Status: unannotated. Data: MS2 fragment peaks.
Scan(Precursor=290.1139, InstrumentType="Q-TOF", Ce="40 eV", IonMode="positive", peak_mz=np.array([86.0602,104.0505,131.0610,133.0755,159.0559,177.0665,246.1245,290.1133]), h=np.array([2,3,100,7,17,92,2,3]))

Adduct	[M+H]+
Neutral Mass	289.1063
Formula	C14H15N3O4
Groups	carboxylic acid; amide; pyridine; morpholine
Smiles	O=C(O)C1COCCN1C(=O)Cc1c[nH]c2ncccc12
